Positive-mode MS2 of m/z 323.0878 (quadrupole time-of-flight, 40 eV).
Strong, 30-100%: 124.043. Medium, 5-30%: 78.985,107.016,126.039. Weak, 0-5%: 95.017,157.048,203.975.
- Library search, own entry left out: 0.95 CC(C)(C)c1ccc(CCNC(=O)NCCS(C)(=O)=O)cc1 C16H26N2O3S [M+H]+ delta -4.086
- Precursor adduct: [M+H]+
- Neutral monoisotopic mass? 322.0799
- Candidate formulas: C15H18N2O2S2 (-1.4 ppm), C12H16F2N2O4S (+2.0 ppm), C12H19O8P (-3.8 ppm), C9H14F4N2O6 (+5.4 ppm), C7H14F4N6O2S (-9.3 ppm); 87 CHNOPSFCl formulas within 10 ppm
- What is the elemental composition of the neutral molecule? C12H16F2N2O4S
- Write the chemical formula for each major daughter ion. 124.043 C3H10NO2S+, 107.016 C3H7O2S+, 95.017 C2H7O2S+, 78.985 CH3O2S+
- DBE: 5
- Functional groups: sulfone; urea; benzene ring; aryl fluoride
- Annotation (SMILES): CS(=O)(=O)CCNC(=O)NCCOc1ccc(F)cc1F
